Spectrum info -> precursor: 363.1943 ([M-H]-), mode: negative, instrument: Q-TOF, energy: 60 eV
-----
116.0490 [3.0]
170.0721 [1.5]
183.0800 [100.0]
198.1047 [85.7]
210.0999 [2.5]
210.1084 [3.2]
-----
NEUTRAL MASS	364.2012
FORMULA	C20H24N6O
PRECURSOR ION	C20H23N6O-
FRAGMENTS	116.0490 C8H6N-
GROUPS	amide; pyridine; piperidine; pyrazole
SMILES	CCc1cc(C(=O)N2CCC(c3cc(-c4ccncc4)[nH]n3)CC2)n(C)n1
